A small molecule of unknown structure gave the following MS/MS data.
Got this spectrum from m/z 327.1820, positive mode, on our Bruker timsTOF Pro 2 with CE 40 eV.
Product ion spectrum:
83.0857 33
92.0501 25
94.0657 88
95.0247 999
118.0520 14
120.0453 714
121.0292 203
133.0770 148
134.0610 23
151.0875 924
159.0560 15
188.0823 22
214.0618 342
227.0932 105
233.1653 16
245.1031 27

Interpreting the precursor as [M+H]+ gives M = 327.1820 - 1.0073, i.e. 326.1747 Da.
34 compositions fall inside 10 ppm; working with C18H22N4O2 (+1.4 ppm; RDBE 10).
Diagnostic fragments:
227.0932 C12H11N4O+, loss of C6H12O
214.0618 C11H8N3O2+, loss of C7H15N
151.0875 C8H11N2O+, loss of C10H12N2O
133.0770 C8H9N2+, loss of C10H14N2O2
120.0453 C7H6NO+, loss of C11H17N3O
95.0247 C4H3N2O+, loss of C14H20N2O
94.0657 C6H8N+, loss of C12H15N3O2
In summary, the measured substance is c1cc(C(=O)N(C)C2CCCCC2)ccc1NC(=O)c1cc[nH]n1, of composition C18H22N4O2.
